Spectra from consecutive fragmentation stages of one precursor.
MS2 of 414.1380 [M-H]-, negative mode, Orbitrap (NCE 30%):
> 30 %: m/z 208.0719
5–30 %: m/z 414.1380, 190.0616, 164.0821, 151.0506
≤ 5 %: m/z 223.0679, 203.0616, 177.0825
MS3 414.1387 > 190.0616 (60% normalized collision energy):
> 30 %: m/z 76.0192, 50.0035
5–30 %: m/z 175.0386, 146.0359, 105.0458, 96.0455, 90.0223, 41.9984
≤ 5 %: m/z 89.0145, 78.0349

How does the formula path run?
C20H18F2N5O3- -(C11H10F2N2O)-> C9H8N3O2-
formula	C20H19F2N5O3
smiles	Cn1c(=O)c2cc(C(=O)NC3CCN(c4ccc(F)cc4F)C3)cnc2n(C)c1=O
